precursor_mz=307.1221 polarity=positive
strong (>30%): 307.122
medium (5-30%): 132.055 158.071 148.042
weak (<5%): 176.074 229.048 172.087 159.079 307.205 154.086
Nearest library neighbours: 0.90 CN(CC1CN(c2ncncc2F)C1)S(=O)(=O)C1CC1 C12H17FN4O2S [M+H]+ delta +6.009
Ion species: [M+H]+
What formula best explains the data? C14H18N4O2S
Formula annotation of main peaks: 176.074 C7H14NO2S+, 158.071 C9H8N3+, 148.042 C5H10NO2S+, 132.055 C7H6N3+
Putative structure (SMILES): CN(CC1CN(c2cccc(C#N)n2)C1)S(=O)(=O)C1CC1
Instrument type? Orbitrap ID-X
CE: NCE 20
